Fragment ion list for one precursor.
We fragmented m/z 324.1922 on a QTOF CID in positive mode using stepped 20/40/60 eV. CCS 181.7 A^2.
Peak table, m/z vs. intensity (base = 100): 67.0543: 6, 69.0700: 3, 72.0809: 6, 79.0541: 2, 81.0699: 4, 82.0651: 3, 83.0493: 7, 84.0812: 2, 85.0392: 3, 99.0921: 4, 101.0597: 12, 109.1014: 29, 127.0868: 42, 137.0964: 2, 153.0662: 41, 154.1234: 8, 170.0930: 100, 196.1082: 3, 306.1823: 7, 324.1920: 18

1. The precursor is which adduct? [M+H]+
2. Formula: C16H25N3O4
3. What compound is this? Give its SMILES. CC(C)c1cc(NC(=O)NC(C)C2CC(C(=O)O)C2(C)C)no1
